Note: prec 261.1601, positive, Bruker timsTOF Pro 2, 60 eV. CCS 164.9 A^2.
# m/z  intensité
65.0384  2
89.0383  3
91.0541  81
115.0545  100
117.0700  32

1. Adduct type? [M+H]+
2. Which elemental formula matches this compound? C15H20N2O2
3. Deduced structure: NC(=O)C1(O)CCCN(CC=Cc2ccccc2)C1
4. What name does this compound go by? 3-hydroxy-1-(3-phenylprop-2-en-1-yl)piperidine-3-carboxamide
